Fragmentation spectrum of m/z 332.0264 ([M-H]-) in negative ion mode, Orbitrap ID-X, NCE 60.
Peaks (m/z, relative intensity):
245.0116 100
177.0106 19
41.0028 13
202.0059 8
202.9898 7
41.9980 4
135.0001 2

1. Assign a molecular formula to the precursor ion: C15H11ClN3O2S-
2. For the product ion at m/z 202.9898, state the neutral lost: C4H7N3S
3. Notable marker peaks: 41.9980 = cyanate
4. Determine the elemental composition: C15H12ClN3O2S
5. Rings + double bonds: 11
6. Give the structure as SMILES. N(C(=O)c1ccc(-c2ccccc2Cl)o1)c1nnc(CC)s1
